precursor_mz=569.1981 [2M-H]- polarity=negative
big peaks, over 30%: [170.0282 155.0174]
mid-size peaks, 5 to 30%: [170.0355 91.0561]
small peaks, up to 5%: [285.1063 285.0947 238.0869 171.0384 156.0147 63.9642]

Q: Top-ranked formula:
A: C13H19NO4S
Q: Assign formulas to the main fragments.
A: 170.0282 C7H8NO2S-, 155.0174 C7H7O2S-, 91.0561 C7H7-
Q: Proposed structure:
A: c1cc(C)ccc1S(=O)(=O)NC(CC(C)C)C(=O)O
Q: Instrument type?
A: Bruker timsTOF Pro 2
Q: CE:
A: 60 eV
Q: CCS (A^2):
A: 225.5
